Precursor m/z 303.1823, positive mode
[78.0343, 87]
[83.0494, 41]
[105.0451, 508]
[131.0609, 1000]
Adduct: [M+H]+
Neutral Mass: 302.1743
Formula: C16H22N4O2
Smiles: CCN(CC1CCOC1)C(=O)NCc1cn2ccccc2n1
Instrument: Bruker timsTOF Pro 2
Collision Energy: 60 eV
Ccs: 170.3
